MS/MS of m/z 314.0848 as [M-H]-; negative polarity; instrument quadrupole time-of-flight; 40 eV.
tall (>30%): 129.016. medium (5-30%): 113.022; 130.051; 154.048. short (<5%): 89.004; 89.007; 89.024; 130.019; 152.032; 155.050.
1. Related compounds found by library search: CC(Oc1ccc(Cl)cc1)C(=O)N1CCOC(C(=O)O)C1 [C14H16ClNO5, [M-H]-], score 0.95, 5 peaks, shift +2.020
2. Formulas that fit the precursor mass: C14H15F2NO5 (+0.8 ppm), C9H16ClF2N5O3 (+3.5 ppm), C20H13NO3 (+8.0 ppm), C13H16F2N3O2P (-8.7 ppm), C10H11F2N7O3 (+9.3 ppm); 50 CHNOPSFCl formulas within 10 ppm
3. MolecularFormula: C14H15F2NO5
4. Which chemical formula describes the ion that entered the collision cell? C14H14F2NO5-
5. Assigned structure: O1CCN(C(=O)C(C)Oc2ccc(F)c(F)c2)CC1C(=O)O
